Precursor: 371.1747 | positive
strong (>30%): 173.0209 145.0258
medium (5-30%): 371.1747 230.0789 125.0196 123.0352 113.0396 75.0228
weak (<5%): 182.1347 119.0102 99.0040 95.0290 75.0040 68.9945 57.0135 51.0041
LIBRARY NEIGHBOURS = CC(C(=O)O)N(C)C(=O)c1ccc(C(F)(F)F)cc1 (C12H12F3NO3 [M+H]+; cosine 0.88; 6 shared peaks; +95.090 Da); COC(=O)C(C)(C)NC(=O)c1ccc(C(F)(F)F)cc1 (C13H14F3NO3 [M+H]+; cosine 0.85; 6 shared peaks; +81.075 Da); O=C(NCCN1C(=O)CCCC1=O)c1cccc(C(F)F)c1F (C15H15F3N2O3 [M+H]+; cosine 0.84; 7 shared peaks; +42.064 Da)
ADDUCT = [M+H-H2O]+
FORMULA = C17H24BF3N2O4
FRAGMENTS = 230.0789 C11H11F3NO+; 173.0209 C8H4F3O+; 145.0258 C7H4F3+; 125.0196 C7H3F2+; 75.0228 C6H3+
SMILES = C(C)(C)CC(NC(=O)C(C)(C)NC(=O)c1ccccc1C(F)(F)F)B(O)O
INSTRUMENT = Orbitrap ID-X, MSn scans merged into one pseudo-MS2
COLLISION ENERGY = stepped or merged NCE 20/30/40/60
